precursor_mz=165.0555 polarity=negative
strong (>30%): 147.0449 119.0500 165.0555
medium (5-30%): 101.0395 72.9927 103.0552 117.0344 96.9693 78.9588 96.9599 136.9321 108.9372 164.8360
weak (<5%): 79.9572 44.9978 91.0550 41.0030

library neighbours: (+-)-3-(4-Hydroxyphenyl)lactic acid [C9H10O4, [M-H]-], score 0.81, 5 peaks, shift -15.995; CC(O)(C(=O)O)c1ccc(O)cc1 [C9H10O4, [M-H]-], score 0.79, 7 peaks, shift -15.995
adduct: [M-H]-
candidate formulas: C7H12F2S (0.0 ppm), C9H10O3 (-1.3 ppm), C4H11ClN4O (+3.8 ppm)
formula: C9H10O3
smiles: O=C(O)C(O)Cc1ccccc1
name: DL-3-Phenyllactic acid
reported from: Grosmannia huntii, Grosmannia crassivaginata
instrument: Orbitrap ID-X, MSn scans merged into one pseudo-MS2
collision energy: NCE 20/30/40/60 merged
